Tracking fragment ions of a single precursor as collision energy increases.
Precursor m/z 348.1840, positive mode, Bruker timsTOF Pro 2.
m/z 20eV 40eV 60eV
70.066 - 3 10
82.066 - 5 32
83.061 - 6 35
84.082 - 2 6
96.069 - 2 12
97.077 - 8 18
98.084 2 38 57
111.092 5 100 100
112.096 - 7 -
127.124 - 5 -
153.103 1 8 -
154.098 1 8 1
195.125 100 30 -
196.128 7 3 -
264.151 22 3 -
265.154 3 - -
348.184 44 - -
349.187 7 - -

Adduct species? [M+H]+. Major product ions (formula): 264.151 C14H19FN3O+, 111.092 C6H11N2+, 98.084 C5H10N2+, 97.077 C5H9N2+, 83.061 C4H7N2+, 82.066 C5H8N+, 70.066 C4H8N+. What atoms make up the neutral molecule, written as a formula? C17H22FN5O2. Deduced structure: Cc1noc(CN2CCN(CCC(=O)Nc3cccc(F)c3)CC2)n1.
